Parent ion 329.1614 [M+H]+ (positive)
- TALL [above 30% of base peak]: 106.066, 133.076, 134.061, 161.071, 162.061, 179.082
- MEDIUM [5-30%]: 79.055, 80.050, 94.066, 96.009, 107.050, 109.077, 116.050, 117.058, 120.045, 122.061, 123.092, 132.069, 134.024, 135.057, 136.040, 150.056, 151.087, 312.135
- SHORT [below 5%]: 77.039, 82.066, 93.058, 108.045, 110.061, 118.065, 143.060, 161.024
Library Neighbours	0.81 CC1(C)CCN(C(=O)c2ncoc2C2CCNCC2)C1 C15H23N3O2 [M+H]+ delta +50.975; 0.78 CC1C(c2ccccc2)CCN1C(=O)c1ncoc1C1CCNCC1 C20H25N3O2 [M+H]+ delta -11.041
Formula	C17H20N4O3
Smiles	CC(=O)Nc1cccc(NC(=O)c2ncoc2C2CCNCC2)c1
Instrument	Bruker timsTOF Pro 2
Collision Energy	40 eV
Ccs	175.2
